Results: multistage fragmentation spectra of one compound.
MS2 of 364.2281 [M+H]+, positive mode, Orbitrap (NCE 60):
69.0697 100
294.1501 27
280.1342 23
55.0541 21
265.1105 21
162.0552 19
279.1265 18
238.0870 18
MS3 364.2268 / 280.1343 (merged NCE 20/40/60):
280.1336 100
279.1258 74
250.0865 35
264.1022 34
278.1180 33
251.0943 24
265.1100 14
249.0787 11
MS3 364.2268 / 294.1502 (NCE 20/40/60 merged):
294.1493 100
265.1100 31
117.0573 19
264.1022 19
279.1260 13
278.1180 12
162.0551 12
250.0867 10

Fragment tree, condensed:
C24H30NO2+, minus C6H12 gives C18H18NO2+
C24H30NO2+, minus C5H10 gives C19H20NO2+
Chemical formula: C24H29NO2
Propose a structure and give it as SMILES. Cc1cc2c(cc1C1(c3ccc(C(=O)O)cn3)CC1)C(C)(C)CCC2(C)C
Any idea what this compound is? 6-(1-(5,6,7,8-Tetrahydro-3,5,5,8,8-pentamethyl-2-naphthalenyl)cyclopropyl)-3-pyridinecarboxylic acid
